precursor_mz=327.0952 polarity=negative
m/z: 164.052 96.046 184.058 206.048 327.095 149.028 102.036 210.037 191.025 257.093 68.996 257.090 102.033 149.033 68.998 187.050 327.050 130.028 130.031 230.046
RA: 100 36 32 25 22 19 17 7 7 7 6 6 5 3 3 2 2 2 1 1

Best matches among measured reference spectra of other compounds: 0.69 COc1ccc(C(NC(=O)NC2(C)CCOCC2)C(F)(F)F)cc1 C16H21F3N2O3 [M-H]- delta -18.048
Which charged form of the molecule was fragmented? [M-H]-
Empirical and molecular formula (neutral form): C15H15F3N2O3
Elemental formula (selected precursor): C15H14F3N2O3-
rdbe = 8
2D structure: c1(OC)ccc(C(NC(=O)NCc2ccco2)C(F)(F)F)cc1
MS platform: Bruker timsTOF Pro 2
CE: 20 eV
CCS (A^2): 174.3
